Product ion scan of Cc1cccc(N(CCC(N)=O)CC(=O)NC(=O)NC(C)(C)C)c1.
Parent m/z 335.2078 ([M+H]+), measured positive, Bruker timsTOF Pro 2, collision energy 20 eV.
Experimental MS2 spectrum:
major, above 30% of base peak: 263.1231, 262.1175, 236.1376, 203.0831 [C11H11N2O2+], 191.1199 [C11H15N2O+]
minor, below 5%: 267.1483, 209.0079, 154.0457, 113.0031
